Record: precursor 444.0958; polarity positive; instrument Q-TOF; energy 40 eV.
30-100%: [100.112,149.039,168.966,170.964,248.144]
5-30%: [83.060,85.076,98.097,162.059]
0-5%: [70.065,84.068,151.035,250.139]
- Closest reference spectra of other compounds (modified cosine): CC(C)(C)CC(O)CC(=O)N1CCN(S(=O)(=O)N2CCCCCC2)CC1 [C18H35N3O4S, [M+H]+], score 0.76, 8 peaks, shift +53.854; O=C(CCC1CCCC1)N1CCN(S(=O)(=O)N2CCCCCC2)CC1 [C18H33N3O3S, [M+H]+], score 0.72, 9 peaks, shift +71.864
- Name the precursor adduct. [M+H]+
- Elemental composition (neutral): C18H26BrN3O3S
- Putative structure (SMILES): O=C(Cc1ccc(Br)cc1)N1CCN(S(=O)(=O)N2CCCCCC2)CC1
- Name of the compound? 1-[4-(azepane-1-sulfonyl)piperazin-1-yl]-2-(4-bromophenyl)ethan-1-one
